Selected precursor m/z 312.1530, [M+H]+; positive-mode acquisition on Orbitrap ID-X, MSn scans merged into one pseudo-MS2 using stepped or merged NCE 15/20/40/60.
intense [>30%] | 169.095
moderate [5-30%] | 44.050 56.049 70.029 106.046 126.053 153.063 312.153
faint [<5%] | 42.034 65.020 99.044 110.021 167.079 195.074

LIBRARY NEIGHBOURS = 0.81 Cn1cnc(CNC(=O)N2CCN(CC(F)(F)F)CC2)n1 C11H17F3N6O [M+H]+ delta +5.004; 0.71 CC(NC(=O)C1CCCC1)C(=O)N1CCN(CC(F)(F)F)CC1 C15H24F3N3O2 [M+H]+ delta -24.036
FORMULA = C12H20F3N3O3
GROUPS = tertiary amine; urea; piperazine; trifluoromethyl
SMILES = O=C(NCC1COCCO1)N1CCN(CC(F)(F)F)CC1
